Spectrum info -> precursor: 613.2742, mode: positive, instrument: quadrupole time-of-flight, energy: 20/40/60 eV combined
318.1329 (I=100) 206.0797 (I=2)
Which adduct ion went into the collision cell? [2M+Na]+. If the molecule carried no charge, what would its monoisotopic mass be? 295.1420. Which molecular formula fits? C15H21NO5. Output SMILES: COC(=O)c1cc(CN(C)C(=O)C2(CO)CCC2)oc1C.
